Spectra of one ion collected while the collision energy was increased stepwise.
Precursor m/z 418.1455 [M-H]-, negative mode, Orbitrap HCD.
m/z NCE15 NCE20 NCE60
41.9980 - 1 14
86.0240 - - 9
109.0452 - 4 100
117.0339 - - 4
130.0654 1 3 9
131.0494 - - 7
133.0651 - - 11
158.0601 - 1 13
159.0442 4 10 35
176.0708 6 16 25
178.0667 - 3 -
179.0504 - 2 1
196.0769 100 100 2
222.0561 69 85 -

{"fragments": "176.0708 C10H10NO2-, 159.0442 C10H7O2-, 158.0601 C10H8NO-, 133.0651 C9H9O-, 109.0452 C7H6F-, 41.9980 CNO-", "formula": "C25H22FNO4", "smiles": "CC(Cc1ccccc1F)(NC(=O)OCC1c2ccccc2-c2ccccc21)C(=O)O"}
